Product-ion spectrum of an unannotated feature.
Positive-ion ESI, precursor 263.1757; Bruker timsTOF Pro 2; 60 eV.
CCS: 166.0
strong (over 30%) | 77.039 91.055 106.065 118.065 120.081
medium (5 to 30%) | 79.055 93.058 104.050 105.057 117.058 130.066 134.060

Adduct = [M+H]+
Formula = C15H22N2O2
Smiles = CNC(=O)c1cccc(NCCC2CCOC2)c1C
